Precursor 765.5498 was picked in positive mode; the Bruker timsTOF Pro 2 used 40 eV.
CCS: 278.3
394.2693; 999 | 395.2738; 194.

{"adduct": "[2M+Na]+", "formula": "C20H33N7", "precursor_ion": "C40H66N14Na+", "fragments": "394.2693 C20H33N7Na+"}
